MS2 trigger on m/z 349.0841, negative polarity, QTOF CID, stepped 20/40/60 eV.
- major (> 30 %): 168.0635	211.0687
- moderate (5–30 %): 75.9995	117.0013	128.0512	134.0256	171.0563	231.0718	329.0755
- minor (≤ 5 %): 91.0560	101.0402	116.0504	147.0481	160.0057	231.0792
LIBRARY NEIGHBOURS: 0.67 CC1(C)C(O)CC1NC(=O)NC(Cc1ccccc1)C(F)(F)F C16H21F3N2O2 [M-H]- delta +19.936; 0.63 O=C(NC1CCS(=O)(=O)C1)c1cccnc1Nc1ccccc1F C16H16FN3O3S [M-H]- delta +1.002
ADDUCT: [M-H]-
FORMULA: C14H17F3N2O3S
GROUPS: sulfone, urea, benzene ring, trifluoromethyl
SMILES: N(C(=O)NC(Cc1ccccc1)C(F)(F)F)C1CCS(=O)(=O)C1
NAME: 3-(1,1-dioxo-1lambda6-thiolan-3-yl)-1-(1,1,1-trifluoro-3-phenylpropan-2-yl)urea
